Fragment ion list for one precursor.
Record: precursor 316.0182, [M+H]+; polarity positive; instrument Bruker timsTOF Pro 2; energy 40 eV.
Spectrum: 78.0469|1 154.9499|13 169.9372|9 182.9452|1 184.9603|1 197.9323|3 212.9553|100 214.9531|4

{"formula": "C12H14BrNO4", "smiles": "COc1cc(Br)ccc1C(=O)NCCCC(=O)O"}
